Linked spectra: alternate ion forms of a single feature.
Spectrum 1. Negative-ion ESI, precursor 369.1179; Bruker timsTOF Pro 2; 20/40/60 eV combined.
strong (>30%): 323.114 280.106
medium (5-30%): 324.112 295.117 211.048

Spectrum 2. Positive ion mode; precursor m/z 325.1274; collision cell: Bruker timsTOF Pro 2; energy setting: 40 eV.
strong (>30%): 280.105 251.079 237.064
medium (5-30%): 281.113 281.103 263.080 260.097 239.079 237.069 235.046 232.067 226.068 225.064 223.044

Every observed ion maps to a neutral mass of 324.1197 from 369.1179 as [M+HCOO]-; 324.1201 from 325.1274 as [M+H]+.
Formula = C15H15F3N4O
Fragments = from the [M+HCOO]- precursor, 323.114 C15H14F3N4O-; 295.117 C14H14F3N4-; 280.106 C14H13F3N3-; 211.048 C10H6F3N2-
Smiles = NC(=O)C1CN(c2cc(C(F)(F)F)nc3ccccc23)CCN1
